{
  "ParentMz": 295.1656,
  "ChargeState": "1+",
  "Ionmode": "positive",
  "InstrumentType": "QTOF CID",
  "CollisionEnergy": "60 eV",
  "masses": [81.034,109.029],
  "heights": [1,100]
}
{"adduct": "[M+H]+", "neutral_mass": "294.1580", "formula": "C15H22N2O4", "precursor_ion": "C15H23N2O4+", "smiles": "CCN(CC1CCOC1)C(=O)CNC(=O)c1ccoc1C"}
